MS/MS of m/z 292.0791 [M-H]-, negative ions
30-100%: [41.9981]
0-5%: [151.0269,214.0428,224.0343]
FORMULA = C15H13F2NO3
DIAGNOSTIC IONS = 41.9981 = cyanate
SMILES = CCc1cc(O)c(Oc2ccc(C(N)=O)cc2F)cc1F
INSTRUMENT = Orbitrap ID-X
COLLISION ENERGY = 60% (normalized)
